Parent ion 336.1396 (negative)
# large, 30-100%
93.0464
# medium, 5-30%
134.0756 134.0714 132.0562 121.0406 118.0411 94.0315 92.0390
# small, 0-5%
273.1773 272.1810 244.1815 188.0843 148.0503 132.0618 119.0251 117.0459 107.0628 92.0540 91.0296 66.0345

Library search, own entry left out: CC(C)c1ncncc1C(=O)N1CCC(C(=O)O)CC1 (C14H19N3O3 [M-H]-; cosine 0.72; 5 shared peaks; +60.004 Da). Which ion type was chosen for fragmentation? [M-H]-. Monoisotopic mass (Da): 337.1460. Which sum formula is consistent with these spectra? C16H23N3O3S. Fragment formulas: 121.0406 C6H5N2O-; 94.0315 C5H4NO-; 93.0464 C5H5N2-; 92.0390 C5H4N2-; 91.0296 C5H3N2-. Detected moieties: amide, sulfonamide, pyridine, pyrrolidine. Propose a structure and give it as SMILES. NS(=O)(=O)c1cc(C(=O)N2CCC(CC3CCCC3)C2)ccn1. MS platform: Bruker timsTOF Pro 2. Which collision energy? 60 eV. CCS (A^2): 182.4.
